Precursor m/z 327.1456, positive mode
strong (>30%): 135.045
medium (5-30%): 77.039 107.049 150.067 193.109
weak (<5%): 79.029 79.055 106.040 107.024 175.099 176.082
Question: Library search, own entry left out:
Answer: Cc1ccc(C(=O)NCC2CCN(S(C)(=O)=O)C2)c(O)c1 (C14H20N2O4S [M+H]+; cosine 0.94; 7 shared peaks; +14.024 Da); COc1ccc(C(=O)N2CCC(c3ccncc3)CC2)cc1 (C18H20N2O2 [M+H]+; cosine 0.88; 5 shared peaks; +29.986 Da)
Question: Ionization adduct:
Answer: [M+H]+
Question: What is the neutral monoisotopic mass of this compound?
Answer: 326.1379
Question: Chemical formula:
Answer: C17H18N4O3
Question: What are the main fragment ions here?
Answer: 193.109 C9H13N4O+; 150.067 C7H8N3O+; 135.045 C8H7O2+; 107.049 C7H7O+; 77.039 C6H5+
Question: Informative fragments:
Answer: 77.039 = phenyl
Question: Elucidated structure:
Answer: Cc1ccc(C(=O)N2CCN(C(=O)c3cnccn3)CC2)c(O)c1
Question: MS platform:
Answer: Bruker timsTOF Pro 2
Question: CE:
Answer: 40 eV
Question: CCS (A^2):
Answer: 176.2
